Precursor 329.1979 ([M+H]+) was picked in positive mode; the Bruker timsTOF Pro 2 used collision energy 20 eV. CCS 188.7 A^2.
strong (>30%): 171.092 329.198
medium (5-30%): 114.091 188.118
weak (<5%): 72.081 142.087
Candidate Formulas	C18H24N4O2 (+2.1 ppm), C12H26F2N4O4 (-4.8 ppm), C15H28N4O2S (-8.1 ppm); 29 CHNOPSFCl formulas within 10 ppm
Formula	C18H24N4O2
Name	2-acetamido-N-[(1S)-1-[4-(1H-imidazol-1-yl)phenyl]ethyl]-3-methylbutanamide
Smiles	CC(=O)NC(C(=O)NC(C)c1ccc(-n2ccnc2)cc1)C(C)C
